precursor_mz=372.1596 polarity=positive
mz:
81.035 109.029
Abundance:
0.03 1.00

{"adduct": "[M+H]+", "candidate_formulas": "C14H19F2N7O3 (+1.6 ppm), C16H25N3O5S (+2.2 ppm), C13H23F2N3O7 (+5.2 ppm); 73 CHNOPSFCl formulas within 10 ppm", "formula": "C16H25N3O5S", "fragments": "109.029 C6H5O2+; 81.035 C5H5O+", "groups": "amide; sulfonamide; piperazine; morpholine; furan", "smiles": "Cc1ccoc1C(=O)N1CCN(S(=O)(=O)N2CC(C)OC(C)C2)CC1", "instrument": "Bruker timsTOF Pro 2", "collision_energy": "60 eV", "ccs": "184.5"}
